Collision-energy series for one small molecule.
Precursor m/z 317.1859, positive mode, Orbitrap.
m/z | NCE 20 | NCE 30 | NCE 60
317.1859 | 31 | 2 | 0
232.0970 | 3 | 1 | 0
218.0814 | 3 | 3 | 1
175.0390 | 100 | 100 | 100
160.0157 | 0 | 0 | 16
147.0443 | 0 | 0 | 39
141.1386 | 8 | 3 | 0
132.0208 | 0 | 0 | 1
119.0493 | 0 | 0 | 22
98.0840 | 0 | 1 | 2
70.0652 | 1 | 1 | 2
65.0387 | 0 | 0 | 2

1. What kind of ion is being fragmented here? [M+H]+
2. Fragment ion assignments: 175.0390 C10H7O3+, 160.0157 C9H4O3+, 147.0443 C9H7O2+, 119.0493 C8H7O+
3. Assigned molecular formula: C18H24N2O3
4. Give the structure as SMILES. COc1ccc2occ(C(=O)N3CCN(C)CC3C(C)C)c2c1
